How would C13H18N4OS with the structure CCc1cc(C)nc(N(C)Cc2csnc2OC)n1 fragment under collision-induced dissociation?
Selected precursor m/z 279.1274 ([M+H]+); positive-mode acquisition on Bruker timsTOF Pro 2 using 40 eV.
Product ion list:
above 30% of base peak: m/z 98.9910 [C4H3OS+],101.0064,128.0173 [C5H6NOS+],164.1192 [C9H14N3+]
5-30%: m/z 70.9963,73.0118,98.0068 [C4H4NS+],100.0224 [C4H6NS+],150.1033 [C8H12N3+],152.1189 [C8H14N3+]
below 5%: m/z 94.0659,121.0769 [C7H9N2+],149.0952
